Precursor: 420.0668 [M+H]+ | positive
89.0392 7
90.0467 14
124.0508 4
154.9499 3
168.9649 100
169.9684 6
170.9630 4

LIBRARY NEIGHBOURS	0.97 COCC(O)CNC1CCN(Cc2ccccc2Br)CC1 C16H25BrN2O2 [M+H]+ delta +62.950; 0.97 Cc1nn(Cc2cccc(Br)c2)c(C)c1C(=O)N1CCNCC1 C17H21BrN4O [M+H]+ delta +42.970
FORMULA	C17H18BrN5O3
SMILES	CN(Cc1ccc(Br)cc1)C(=O)Cn1cnc2c1c(=O)n(C)c(=O)n2C
INSTRUMENT	Bruker timsTOF Pro 2
COLLISION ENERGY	60 eV
CCS	186.0
